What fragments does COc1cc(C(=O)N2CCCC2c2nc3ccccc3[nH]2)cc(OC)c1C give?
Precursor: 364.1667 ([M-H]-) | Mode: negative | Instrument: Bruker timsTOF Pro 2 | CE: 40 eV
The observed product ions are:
- LOW: 334.1207 [C19H16N3O3-], 156.0692 [C10H8N2-]
- MID: 169.0769 [C11H9N2-], 184.0877 [C11H10N3-], 364.1678 [C21H22N3O3-], 180.0664 [C9H10NO3-], 131.0619 [C8H7N2-]
- HIGH: 157.0771 [C10H9N2-]
CCS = 191.2
